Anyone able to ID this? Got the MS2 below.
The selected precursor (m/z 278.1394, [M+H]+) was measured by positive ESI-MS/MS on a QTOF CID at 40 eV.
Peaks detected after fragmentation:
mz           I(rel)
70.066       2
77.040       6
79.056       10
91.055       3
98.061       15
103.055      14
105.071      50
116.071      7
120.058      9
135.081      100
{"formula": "C15H19NO4", "smiles": "COc1cccc(C(C)C(=O)N2CCC(C(=O)O)C2)c1", "name": "1-[2-(3-methoxyphenyl)propanoyl]pyrrolidine-3-carboxylic acid"}
